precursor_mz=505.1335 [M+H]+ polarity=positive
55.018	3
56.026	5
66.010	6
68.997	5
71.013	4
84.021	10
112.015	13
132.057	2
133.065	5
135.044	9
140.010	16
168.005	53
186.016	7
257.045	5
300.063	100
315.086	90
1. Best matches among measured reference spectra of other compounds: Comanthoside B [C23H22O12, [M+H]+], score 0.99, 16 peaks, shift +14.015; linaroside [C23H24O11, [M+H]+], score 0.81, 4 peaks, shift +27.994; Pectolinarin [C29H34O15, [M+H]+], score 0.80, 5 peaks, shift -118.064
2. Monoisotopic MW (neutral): 504.1268
3. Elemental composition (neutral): C24H24O12
4. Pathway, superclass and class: Shikimates and Phenylpropanoids / Flavonoids / Flavones
5. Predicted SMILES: COC(=O)C1OC(Oc2cc3oc(-c4ccc(OC)cc4)cc(=O)c3c(O)c2OC)C(O)C(O)C1O
6. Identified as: Comanthosid A
7. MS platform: Orbitrap ID-X, MSn scans merged into one pseudo-MS2
8. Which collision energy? stepped or merged NCE 20/30/40/60
